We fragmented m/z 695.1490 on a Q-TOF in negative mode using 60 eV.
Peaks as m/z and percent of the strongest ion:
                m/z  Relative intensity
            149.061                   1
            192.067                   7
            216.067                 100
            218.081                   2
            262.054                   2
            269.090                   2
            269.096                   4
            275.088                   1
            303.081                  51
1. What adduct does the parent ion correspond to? [2M-H]-
2. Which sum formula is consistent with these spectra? C16H16N2O5S
3. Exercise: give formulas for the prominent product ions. 192.067 C10H10NO3-
4. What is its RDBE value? 10
5. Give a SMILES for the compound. O=C(NCCc1nc(C(=O)O)cs1)c1ccc2c(c1)OCCCO2
